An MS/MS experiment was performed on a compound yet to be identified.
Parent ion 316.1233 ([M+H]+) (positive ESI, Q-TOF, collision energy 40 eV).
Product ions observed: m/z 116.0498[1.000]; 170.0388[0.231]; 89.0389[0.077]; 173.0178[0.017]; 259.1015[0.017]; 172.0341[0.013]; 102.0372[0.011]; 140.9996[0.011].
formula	C15H17N5OS
smiles	CCCc1nsc(NC(=O)N(C)Cc2ccc(C#N)cc2)n1
